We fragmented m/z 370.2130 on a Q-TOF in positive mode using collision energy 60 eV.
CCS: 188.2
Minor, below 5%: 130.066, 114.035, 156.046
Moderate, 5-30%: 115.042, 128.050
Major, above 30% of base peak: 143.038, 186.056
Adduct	[M+H]+
Formula	C21H27N3O3
Smiles	COc1cnc2ccccc2c1C(=O)N1CCC(N2CCCOCC2)CC1
